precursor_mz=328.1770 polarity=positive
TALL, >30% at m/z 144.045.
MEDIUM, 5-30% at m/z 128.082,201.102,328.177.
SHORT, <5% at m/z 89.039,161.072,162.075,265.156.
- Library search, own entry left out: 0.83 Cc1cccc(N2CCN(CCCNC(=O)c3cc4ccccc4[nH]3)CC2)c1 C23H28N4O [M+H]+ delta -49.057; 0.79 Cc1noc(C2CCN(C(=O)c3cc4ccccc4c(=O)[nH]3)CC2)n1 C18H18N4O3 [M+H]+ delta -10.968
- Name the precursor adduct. [M+H]+
- Anyone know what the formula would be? C17H21N5O2
- Which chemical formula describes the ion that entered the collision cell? C17H22N5O2+
- What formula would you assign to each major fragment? 201.102 C12H13N2O+, 144.045 C9H6NO+, 128.082 C5H10N3O+
- Candidate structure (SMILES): CN(C)Cc1nc(C(C)(C)NC(=O)c2cc3ccccc3[nH]2)no1
- MS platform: Bruker timsTOF Pro 2
- Collision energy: 20 eV
- CCS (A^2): 183.1
